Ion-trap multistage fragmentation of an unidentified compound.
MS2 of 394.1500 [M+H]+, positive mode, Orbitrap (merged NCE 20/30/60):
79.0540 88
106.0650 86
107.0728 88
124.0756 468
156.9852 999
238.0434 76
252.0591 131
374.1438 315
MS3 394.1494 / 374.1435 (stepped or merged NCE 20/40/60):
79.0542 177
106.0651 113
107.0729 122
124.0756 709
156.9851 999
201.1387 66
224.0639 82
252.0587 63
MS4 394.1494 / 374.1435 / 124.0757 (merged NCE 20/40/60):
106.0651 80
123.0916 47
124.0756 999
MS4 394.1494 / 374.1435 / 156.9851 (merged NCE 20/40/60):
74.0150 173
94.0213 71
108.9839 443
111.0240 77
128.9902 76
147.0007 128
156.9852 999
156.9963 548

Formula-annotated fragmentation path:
C20H23ClF2N3O+, minus FH gives C20H22ClFN3O+, minus C13H12ClFN2 gives C7H10NO+
C20H23ClF2N3O+, minus FH gives C20H22ClFN3O+, minus C13H19N3 gives C7H3ClFO+
FORMULA	C20H22ClF2N3O
SMILES	Cc1ccc(CNCC2(F)CCN(C(=O)c3ccc(F)c(Cl)c3)CC2)nc1
NAME	Befiradol
